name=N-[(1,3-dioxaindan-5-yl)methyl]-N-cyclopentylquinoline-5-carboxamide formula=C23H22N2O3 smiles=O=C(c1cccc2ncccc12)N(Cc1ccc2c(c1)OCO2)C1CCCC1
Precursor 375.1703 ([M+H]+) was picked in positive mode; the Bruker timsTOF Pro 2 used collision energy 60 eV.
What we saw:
s (> 30 %):
129.0579 [C9H7N+] 130.0656 [C9H8N+] 135.0448 [C8H7O2+] 158.0608 [C10H8NO+]
m (5–30 %):
77.0387 [C6H5+] 79.0543 [C6H7+] 103.0544 [C8H7+] 105.0338 [C7H5O+]
